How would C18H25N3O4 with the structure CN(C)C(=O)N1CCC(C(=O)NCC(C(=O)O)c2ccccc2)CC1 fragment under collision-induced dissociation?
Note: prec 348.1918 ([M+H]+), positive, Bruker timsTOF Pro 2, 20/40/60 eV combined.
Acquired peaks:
72.045(8%)
77.039(8%)
79.055(12%)
84.081(19%)
103.055(64%)
107.049(22%)
112.076(42%)
120.081(13%)
128.071(6%)
131.049(31%)
149.060(27%)
257.129(8%)
259.144(100%)
275.139(6%)
303.134(19%)
348.192(34%)
Ion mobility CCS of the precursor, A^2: 180.2
